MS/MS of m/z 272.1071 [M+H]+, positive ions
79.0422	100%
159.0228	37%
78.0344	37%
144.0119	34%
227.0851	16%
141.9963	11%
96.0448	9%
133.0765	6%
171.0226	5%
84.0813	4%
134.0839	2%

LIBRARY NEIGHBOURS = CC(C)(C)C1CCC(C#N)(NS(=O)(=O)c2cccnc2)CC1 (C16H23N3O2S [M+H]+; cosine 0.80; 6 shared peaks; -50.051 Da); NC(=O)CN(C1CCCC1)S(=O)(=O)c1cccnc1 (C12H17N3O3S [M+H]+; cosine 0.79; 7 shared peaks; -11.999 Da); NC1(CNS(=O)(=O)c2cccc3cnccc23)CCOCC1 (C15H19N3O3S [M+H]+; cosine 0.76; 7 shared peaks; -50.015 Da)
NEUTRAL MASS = 271.0991
CANDIDATE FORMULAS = C11H15ClFN5 (-0.7 ppm), C8H18FN3O4S (-1.4 ppm), C11H17N3O3S (+2.8 ppm), C9H19F2N3S2 (+3.6 ppm); 27 CHNOPSFCl formulas within 10 ppm
FORMULA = C11H17N3O3S
PRECURSOR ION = C11H18N3O3S+
FRAGMENTS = 227.0851 C10H15N2O2S+; 171.0226 C6H7N2O2S+; 159.0228 C5H7N2O2S+; 144.0119 C5H6NO2S+; 141.9963 C5H4NO2S+; 96.0448 C5H6NO+; 79.0422 C5H5N+; 78.0344 C5H4N+
NEUTRAL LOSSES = CH3NO (formamide (or NH3 + CO)) to 227.0851
SMILES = CCC(C)C(NS(=O)(=O)c1cccnc1)C(N)=O
INSTRUMENT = Bruker timsTOF Pro 2
COLLISION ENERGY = 40 eV
CCS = 163.0
